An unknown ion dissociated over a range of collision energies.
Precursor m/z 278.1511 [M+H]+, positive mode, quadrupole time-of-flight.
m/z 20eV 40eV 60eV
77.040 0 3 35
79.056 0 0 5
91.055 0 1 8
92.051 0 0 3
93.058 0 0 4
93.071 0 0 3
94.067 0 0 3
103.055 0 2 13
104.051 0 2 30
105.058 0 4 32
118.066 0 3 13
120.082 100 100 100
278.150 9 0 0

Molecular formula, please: C14H19N3O3. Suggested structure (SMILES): CN(CC(=O)N1CC(O)CC1C(N)=O)c1ccccc1.
